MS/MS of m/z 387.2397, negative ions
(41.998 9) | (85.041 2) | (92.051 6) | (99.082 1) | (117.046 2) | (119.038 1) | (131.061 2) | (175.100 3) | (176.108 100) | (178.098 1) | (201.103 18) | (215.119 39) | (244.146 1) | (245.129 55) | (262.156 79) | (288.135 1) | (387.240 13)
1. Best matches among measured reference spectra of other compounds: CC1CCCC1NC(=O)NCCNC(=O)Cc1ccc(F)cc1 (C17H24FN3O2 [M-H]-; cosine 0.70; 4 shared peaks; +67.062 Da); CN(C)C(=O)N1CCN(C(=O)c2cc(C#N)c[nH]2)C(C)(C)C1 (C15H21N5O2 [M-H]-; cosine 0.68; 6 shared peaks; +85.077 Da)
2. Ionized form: [M-H]-
3. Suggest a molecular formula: C21H32N4O3
4. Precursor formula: C21H31N4O3-
5. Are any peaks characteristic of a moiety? 41.998 = cyanate
6. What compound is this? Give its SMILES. CC(C)(C)C(=O)Nc1ccc(C(=O)NCCNC(=O)NC2CCCCC2)cc1
7. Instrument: Orbitrap ID-X, MSn scans merged into one pseudo-MS2
8. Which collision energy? NCE 20/40/45/60 merged
